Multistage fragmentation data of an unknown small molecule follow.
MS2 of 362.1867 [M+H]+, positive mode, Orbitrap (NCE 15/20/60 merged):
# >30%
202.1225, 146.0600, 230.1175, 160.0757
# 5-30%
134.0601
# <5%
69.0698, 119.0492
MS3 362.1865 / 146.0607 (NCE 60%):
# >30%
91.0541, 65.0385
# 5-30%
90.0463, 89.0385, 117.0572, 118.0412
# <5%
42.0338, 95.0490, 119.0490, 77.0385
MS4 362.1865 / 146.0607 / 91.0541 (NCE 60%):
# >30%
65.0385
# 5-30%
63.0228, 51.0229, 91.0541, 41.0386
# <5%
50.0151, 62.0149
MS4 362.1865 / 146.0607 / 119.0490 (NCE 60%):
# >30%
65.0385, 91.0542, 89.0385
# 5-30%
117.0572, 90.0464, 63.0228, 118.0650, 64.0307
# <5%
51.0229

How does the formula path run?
C22H24N3O2+, minus C13H16N2O gives C9H8NO+, minus C2HNO gives C7H7+
C22H24N3O2+, minus C13H16N2O gives C9H8NO+, minus CHN gives C8H7O+
formula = C22H23N3O2
smiles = CC(C)CC(C(=O)Nc1ccc2[nH]ccc2c1)N1Cc2ccccc2C1=O
